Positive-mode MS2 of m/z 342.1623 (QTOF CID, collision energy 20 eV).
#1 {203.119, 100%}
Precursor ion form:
[M+H]+
MONOISOTOPIC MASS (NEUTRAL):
341.1540
Formula:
C19H20FN3O2
Inferred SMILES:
CC(Nc1cccc(N2CCCC2=O)c1)C(=O)Nc1ccccc1F
